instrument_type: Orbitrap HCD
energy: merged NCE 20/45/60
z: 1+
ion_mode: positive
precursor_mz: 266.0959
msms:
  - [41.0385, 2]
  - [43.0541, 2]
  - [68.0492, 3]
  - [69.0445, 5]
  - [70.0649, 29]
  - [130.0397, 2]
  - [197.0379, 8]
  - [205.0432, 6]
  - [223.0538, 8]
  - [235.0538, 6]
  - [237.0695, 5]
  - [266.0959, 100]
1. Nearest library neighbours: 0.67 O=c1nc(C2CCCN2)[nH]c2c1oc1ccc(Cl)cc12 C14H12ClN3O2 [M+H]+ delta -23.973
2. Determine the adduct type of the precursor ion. [M+H]+
3. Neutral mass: 265.0885
4. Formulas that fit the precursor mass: C12H15N3O2S (+0.5 ppm), C12H12F5N (-1.4 ppm), C20H11N (-2.0 ppm), C7H16ClN7S (+3.7 ppm), C7H10F3N7O (-4.8 ppm); 11 CHNOPSFCl formulas within 5 ppm
5. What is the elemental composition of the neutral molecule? C12H15N3O2S
6. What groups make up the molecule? secondary amine; sulfonamide; benzene ring; pyrrolidine
7. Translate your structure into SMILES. CN(C1=NS(=O)(=O)c2ccccc21)C1CCNC1
